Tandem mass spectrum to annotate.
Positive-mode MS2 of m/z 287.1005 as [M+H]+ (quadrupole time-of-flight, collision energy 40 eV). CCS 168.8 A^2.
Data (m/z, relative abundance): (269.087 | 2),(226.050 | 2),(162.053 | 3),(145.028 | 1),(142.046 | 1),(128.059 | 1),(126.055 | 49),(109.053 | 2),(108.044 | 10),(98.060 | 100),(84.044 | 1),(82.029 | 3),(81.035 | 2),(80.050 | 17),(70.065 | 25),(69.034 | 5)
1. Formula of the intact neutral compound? C13H13F3N2O2
2. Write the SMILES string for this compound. O=C1CC(C(=O)Nc2cccc(C(F)(F)F)c2)CCN1
